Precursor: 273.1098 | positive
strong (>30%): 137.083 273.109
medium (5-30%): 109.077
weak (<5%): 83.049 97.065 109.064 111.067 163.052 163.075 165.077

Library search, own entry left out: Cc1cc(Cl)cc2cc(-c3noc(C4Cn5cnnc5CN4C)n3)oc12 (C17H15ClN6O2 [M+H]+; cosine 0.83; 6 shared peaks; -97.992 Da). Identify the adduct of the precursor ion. [M+H]+. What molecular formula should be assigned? C12H12N6O2. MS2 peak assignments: 163.052 C8H7N2O2+, 137.083 C6H9N4+, 111.067 C4H7N4+. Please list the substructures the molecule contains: tertiary amine; furan. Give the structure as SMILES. CN1Cc2nncn2CC1c1nc(-c2ccco2)no1. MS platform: Bruker timsTOF Pro 2. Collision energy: 20 eV. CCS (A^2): 160.7.
